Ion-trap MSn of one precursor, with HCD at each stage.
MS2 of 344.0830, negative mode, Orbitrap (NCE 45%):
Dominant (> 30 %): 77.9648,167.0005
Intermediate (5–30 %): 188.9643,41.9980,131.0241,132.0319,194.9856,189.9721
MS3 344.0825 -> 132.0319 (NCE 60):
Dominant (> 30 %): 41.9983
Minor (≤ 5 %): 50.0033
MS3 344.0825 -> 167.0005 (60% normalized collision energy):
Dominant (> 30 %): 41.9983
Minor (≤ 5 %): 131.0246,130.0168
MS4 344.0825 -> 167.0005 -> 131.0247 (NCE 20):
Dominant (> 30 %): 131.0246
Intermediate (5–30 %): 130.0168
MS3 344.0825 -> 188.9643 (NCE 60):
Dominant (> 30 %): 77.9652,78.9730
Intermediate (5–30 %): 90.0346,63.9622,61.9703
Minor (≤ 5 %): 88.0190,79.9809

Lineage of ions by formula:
C14H19ClN3O3S- -(C7H15ClNO2S)-> C7H4N2O-
C14H19ClN3O3S- -(C7H15NO2S)-> C7H4ClN2O- -(ClH)-> C7H3N2O-
{"adduct": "[M-H]-", "formula": "C14H20ClN3O3S", "class": "Benzenoids > Benzene and substituted derivatives > Benzenesulfonamides", "smiles": "c1cc(C(=O)NN2C(C)CCCC2C)cc(S(N)(=O)=O)c1Cl", "name": "clopamide"}
